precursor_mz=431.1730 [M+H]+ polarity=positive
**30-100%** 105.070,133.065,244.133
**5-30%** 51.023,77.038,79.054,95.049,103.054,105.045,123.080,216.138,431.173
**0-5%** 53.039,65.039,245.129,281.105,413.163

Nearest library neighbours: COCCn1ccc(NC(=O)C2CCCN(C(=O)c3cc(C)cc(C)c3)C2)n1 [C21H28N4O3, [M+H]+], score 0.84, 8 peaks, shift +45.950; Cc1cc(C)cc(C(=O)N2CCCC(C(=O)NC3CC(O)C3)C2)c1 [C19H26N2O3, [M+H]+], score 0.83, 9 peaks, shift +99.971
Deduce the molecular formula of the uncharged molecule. C23H27ClN2O4
Equivalents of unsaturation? 11
Report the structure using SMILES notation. COc1cc(OC)c(NC(=O)C2CCCN(C(=O)c3cc(C)cc(C)c3)C2)cc1Cl
Give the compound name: N-(5-chloro-2,4-dimethoxyphenyl)-1-(3,5-dimethylbenzoyl)piperidine-3-carboxamide
Which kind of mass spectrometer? Orbitrap ID-X, MSn scans merged into one pseudo-MS2
CE: NCE 20/30/40/60 merged
